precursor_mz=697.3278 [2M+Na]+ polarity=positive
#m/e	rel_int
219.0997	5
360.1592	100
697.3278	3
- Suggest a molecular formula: C18H24FNO4
- Assign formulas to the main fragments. 219.0997 C11H16NaO3+
- Which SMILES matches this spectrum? COc1cc(F)cc(NC(=O)C(C)(CC(=O)O)C2CCCCC2)c1
- MS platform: Bruker timsTOF Pro 2
- CE: 20/40/60 eV combined
- Collision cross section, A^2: 262.7
